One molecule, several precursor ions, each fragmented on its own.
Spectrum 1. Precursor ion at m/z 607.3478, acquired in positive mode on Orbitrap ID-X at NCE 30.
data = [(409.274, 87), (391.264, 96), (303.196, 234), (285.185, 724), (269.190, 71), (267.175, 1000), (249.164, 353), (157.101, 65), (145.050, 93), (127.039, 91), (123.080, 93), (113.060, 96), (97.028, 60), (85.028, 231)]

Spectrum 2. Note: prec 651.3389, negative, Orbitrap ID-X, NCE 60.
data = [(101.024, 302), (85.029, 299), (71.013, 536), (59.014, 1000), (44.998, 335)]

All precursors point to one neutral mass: 606.3405 from 607.3478 as [M+H]+; 606.3407 from 651.3389 as [M+HCOO]-.
So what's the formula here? C33H50O10. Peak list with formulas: from the [M+H]+ precursor, 303.196 C19H27O3+, 285.185 C19H25O2+, 267.175 C19H23O+, 249.164 C19H21+, 85.028 C4H5O2+. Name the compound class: Steroids and steroid derivatives / Steroidal glycosides. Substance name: (1beta,3beta,9xi,11alpha,14xi)-1,3,11-Trihydroxyfurosta-5,20(22),25-trien-27-yl beta-D-glucopyranoside. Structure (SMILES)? C=C(CCC1=C(C)C2C(CC3C4CC=C5CC(O)CC(O)C5(C)C4C(O)CC32C)O1)COC1OC(CO)C(O)C(O)C1O. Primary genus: Helleborus.
